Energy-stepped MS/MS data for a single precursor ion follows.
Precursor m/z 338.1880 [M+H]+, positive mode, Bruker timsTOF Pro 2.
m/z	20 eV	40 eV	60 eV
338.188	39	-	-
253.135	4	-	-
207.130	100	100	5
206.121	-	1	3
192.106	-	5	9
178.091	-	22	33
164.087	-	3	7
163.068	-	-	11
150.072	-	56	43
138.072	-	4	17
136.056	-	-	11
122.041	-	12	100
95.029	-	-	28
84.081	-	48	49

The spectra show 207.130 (C12H16FN2+) as the strongest signal at low energy, with 122.041 (C7H5FN+) taking its place at high energy.
Q: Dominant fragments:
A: 207.130 C12H16FN2+; 178.091 C10H11FN2+; 163.068 C9H8FN2+; 150.072 C9H9FN+; 138.072 C8H9FN+; 136.056 C8H7FN+; 122.041 C7H5FN+; 95.029 C6H4F+
Q: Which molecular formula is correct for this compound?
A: C17H24FN3O3
Q: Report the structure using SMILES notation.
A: CC(C(=O)N(C)C(C)C(=O)O)N1CCN(c2ccc(F)cc2)CC1
